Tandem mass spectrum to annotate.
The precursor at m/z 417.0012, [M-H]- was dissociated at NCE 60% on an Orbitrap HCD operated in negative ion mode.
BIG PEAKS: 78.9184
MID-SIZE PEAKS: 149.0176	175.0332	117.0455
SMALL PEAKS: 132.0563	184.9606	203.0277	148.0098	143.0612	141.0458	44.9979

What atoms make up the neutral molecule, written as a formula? C17H15BrN4O2S. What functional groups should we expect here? amide; phenol; thioether; benzene ring; imidazole; aryl bromide. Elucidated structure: N(N=Cc1cc(Br)ccc1O)C(=O)C(C)Sc1nc2ccccc2[nH]1. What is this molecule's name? KH7.
